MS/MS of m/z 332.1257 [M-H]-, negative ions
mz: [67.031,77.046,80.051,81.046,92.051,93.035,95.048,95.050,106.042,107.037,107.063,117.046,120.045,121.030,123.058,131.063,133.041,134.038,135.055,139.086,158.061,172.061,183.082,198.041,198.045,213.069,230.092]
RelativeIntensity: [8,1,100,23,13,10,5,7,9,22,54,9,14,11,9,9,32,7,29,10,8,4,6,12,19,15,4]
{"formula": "C16H19N3O5", "precursor_ion": "C16H18N3O5-", "fragments": "198.045 C11H6N2O2-, 133.041 C7H5N2O-, 107.063 C6H7N2-, 81.046 C4H5N2-, 80.051 C5H6N-", "smiles": "n1cc(C(=O)N2CCc3occc3C2C(=O)O)c(C)n1CCOC", "name": "5-[1-(2-methoxyethyl)-5-methyl-1H-pyrazole-4-carbonyl]-4H,5H,6H,7H-furo[3,2-c]pyridine-4-carboxylic acid", "instrument": "Bruker timsTOF Pro 2", "collision_energy": "60 eV", "ccs": "176.4"}
